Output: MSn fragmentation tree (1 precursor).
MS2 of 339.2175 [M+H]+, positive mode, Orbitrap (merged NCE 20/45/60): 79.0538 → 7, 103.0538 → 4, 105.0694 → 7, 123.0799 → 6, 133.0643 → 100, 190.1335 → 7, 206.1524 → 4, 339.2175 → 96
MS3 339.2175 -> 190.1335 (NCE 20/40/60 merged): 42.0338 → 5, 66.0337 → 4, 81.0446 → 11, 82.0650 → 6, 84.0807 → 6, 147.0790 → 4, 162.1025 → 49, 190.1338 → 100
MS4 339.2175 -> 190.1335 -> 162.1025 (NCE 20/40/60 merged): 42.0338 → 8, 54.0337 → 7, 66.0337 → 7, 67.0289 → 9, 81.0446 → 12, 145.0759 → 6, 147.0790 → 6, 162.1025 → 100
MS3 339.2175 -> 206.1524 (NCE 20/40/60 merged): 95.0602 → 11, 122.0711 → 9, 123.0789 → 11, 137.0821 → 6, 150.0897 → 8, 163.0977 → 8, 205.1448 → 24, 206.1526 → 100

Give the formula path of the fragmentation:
C20H27N4O+ -(C9H11NO)-> C11H16N3+ -(C2H4)-> C9H12N3+
C20H27N4O+ -(C9H9O)-> C11H18N4+
- Which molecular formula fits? C20H26N4O
- Suggested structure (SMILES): CCc1ccc(C(=O)NCc2cc(C)nc(N3CCCCC3)n2)cc1
